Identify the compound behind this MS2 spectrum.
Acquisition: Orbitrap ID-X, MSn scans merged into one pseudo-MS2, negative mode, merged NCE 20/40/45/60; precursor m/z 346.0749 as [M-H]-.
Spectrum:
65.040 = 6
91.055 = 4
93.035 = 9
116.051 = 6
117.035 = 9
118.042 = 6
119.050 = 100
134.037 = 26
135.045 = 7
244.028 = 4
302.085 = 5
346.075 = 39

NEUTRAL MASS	347.0827
PRECURSOR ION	C17H16NO5S-
FRAGMENTS	135.045 C8H7O2-, 134.037 C8H6O2-, 119.050 C8H7O-, 118.042 C8H6O-, 117.035 C8H5O-, 116.051 C8H6N-, 93.035 C6H5O-, 65.040 C5H5-
FORMULA	C17H17NO5S
RDBE	10
GROUPS	carboxylic acid, sulfonamide, benzene ring
SMILES	O=C(O)c1cccc(CCNS(=O)(=O)c2ccc3c(c2)CCO3)c1
NAME	3-[2-(2,3-dihydro-1-benzofuran-5-sulfonamido)ethyl]benzoic acid
